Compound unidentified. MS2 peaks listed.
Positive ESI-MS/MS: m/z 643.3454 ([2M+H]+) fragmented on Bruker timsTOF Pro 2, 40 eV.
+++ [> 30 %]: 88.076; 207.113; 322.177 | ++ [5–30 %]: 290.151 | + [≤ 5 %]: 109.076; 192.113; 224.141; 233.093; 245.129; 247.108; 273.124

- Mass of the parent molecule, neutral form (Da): 321.1689
- Assign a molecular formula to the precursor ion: C32H47N6O8+
- Molecular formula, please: C16H23N3O4
- Annotated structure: COC(C)C(N)C(=O)Nc1ccc(NC(=O)C2CCCO2)cc1
